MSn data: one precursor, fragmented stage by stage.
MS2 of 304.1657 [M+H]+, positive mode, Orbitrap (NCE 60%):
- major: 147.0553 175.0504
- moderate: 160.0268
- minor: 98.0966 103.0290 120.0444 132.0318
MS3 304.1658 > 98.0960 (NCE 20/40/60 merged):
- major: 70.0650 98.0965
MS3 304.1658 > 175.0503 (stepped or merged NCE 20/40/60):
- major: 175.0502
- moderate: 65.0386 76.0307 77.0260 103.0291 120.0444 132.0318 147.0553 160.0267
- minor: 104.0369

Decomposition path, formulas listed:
C16H22N3O3+ -(C10H10N2O3)-> C6H12N+
C16H22N3O3+ -(C7H15NO)-> C9H7N2O2+
Formula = C16H21N3O3
Smiles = COc1ccc2c(C(=O)N3CCCC(C)(OC)C3)cnn2c1
